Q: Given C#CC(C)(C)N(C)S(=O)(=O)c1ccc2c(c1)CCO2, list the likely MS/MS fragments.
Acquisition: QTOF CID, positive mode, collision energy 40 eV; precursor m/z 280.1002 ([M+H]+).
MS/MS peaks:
65.039 37
82.065 999
91.054 33
94.068 46
96.082 221
112.077 74
114.038 30
119.050 50
133.102 51
144.080 35
159.069 31
167.019 61
173.086 31
183.012 33
186.090 43
CCS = 164.3
